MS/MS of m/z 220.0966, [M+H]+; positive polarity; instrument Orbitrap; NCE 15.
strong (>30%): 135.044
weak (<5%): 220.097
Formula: C12H13NO3
Fragments: 135.044 C8H7O2+
Diagnostic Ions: 135.044 = methylenedioxybenzyl or methoxybenzoyl
Class: Benzene and substituted derivatives / Benzoic acids and derivatives
Smiles: COc1ccc(C(=O)N2CCCC2=O)cc1
Name: aniracetam
